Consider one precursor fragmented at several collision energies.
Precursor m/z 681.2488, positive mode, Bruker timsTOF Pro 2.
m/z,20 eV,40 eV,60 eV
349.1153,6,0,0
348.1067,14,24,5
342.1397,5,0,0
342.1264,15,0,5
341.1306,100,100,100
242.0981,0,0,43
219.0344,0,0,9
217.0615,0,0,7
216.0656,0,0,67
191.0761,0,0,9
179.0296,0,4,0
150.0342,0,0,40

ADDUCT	[2M+H]+
FRAGMENTS	242.0981 C15H13FNO+, 216.0656 C12H10NO3+, 150.0342 C11H4N+
FORMULA	C19H17FN2O3
SMILES	Cc1cc(F)ccc1NC(=O)c1ccc(CN2C(=O)CCC2=O)cc1
NAME	4-[(2,5-dioxopyrrolidin-1-yl)methyl]-N-(4-fluoro-2-methylphenyl)benzamide
